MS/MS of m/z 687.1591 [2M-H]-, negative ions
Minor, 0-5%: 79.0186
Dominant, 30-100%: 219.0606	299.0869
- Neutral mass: 344.0831
- Molecular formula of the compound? C17H16N2O4S
- How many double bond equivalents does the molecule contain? 11
- Suggested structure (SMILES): CC1CCc2c(sc3ncn(Cc4cc(C(=O)O)co4)c(=O)c23)C1
- Instrument: Bruker timsTOF Pro 2
- Collision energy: 60 eV
- Collision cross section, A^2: 238.8
